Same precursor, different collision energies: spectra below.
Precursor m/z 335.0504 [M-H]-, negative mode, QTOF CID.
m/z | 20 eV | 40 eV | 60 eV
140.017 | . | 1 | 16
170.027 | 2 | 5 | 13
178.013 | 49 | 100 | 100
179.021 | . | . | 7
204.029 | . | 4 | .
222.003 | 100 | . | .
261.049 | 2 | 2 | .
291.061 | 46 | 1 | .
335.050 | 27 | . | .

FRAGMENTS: 291.061 C14H12FN2O2S-, 178.013 C9H5FNS-
FORMULA: C15H13FN2O4S
SMILES: O=C(O)C1COCCN1C(=O)c1csc(-c2ccc(F)cc2)n1
